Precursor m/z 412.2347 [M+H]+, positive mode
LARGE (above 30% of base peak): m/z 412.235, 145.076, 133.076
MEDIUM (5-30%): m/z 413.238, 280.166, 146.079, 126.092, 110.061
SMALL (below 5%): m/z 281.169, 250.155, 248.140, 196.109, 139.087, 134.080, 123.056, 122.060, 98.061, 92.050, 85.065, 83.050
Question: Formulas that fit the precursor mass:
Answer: C21H37Cl2F2N (+0.8 ppm), C22H29N5O3 (+0.9 ppm), C20H34N3O4P (-3.1 ppm), C22H32ClF2N3 (+5.2 ppm), C20H28F3N5O (+6.9 ppm); 55 CHNOPSFCl formulas within 10 ppm
Question: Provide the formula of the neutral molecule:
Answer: C22H29N5O3
Question: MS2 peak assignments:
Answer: 280.166 C14H22N3O3+; 145.076 C9H9N2+; 133.076 C8H9N2+; 126.092 C7H12NO+; 110.061 C6H8NO+
Question: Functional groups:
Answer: methoxy; tertiary amine; pyridine; piperidine; imidazole
Question: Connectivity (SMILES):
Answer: C1COCCC1c1noc(C2(OC)CCN(Cc3cnc4c(C)cccn34)CC2)n1
Question: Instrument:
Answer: Bruker timsTOF Pro 2
Question: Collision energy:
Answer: 20/40/60 eV combined
Question: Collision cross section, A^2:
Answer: 199.2
